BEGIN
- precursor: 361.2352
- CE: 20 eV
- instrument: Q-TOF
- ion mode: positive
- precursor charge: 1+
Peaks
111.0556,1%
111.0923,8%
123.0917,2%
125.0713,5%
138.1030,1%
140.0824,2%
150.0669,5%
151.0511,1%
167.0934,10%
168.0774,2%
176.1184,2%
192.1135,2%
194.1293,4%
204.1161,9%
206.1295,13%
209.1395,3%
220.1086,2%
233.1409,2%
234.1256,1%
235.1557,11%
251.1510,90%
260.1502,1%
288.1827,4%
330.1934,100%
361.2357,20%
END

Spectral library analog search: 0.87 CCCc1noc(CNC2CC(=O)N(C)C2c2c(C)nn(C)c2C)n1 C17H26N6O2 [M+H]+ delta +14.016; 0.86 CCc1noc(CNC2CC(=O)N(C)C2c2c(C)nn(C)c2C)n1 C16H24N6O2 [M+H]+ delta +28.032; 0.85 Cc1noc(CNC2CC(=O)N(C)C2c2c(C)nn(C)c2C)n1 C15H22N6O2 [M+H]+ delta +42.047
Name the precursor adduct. [M+H]+
Which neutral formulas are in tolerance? C13H31F3N6S (-1.0 ppm), C18H28N6O2 (+1.5 ppm), C15H32ClF3N4 (+3.2 ppm), C26H29F (+7.2 ppm), C19H33FO5 (-9.1 ppm); 30 CHNOPSFCl formulas within 10 ppm
Empirical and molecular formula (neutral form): C18H28N6O2
Q: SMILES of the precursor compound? C(NC1CC(=O)N(C)C1c1c(C)nn(C)c1C)c1noc(C(C)(C)C)n1
